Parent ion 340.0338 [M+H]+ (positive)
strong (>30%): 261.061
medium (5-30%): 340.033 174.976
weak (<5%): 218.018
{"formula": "C11H12ClF2N3O3S", "fragments": "261.061 C11H12ClF2N2O+, 218.018 C9H7ClF2NO+, 174.976 C7H2ClF2O+", "rdbe": "6", "smiles": "NS(=O)(=O)N1CCN(C(=O)c2cc(F)c(Cl)cc2F)CC1", "name": "4-(4-chloro-2,5-difluorobenzoyl)piperazine-1-sulfonamide", "instrument": "Bruker timsTOF Pro 2", "collision_energy": "20 eV", "ccs": "168.3"}
